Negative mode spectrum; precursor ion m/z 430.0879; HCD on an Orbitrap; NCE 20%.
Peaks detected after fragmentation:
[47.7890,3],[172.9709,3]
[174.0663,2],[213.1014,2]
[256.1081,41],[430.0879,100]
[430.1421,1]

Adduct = [M-H]-
Neutral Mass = 431.0957
Precursor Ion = C19H21BrN5O2-
Fragments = 256.1081 C14H14N3O2-
Formula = C19H22BrN5O2
Rdbe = 11
Groups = amide, benzene ring, pyrazole, aryl bromide
Smiles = CC(=NNC(=O)c1c(Br)c(C)nn1C)c1cccc(NC(=O)C2CCC2)c1
Name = N-(3-{N-[(4-bromo-1,3-dimethyl-1H-pyrazol-5-yl)carbonyl]ethanehydrazonoyl}phenyl)cyclobutanecarboxamide
